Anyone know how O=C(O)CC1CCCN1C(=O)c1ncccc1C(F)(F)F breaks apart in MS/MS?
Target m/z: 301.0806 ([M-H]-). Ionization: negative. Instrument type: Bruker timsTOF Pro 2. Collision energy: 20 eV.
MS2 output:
strong (>30%): 146.0218 257.0912
medium (5-30%): 301.0819 237.0851
weak (<5%): 160.0380 217.0789
